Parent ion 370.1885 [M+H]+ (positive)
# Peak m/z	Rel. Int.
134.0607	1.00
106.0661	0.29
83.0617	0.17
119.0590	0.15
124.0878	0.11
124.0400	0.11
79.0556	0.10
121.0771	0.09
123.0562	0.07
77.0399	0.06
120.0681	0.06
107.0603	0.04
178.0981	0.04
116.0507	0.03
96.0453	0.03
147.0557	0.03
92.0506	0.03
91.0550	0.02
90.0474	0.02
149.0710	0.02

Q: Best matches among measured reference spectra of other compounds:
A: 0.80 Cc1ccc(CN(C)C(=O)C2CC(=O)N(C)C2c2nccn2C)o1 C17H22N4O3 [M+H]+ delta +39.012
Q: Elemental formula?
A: C19H23N5O3
Q: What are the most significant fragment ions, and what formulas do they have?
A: 134.0607 C8H8NO+, 106.0661 C7H8N+, 83.0617 C4H7N2+
Q: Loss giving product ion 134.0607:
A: C11H16N4O2
Q: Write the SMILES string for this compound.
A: n1ccn(C)c1C1C(C(=O)N(C)Cc2cccc(C(N)=O)c2)CC(=O)N1C
Q: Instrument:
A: Bruker timsTOF Pro 2
Q: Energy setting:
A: 60 eV
Q: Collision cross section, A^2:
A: 184.1
